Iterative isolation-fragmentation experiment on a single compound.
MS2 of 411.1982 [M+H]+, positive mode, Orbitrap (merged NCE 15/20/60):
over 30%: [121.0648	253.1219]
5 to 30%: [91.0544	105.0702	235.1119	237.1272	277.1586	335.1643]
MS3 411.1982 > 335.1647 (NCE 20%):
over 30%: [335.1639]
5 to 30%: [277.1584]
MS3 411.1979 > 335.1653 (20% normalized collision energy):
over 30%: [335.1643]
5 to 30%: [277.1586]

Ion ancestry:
C22H29F2O5+ -(F2H6O2)-> C22H23O3+
C22H29F2O5+ -(C3H5FO)-> C19H24FO4+
FORMULA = C22H28F2O5
CLASS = Hydroxysteroids
SMILES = CC1CC2C3CC(F)C4=CC(=O)C=CC4(C)C3(F)C(O)CC2(C)C1(O)C(=O)CO
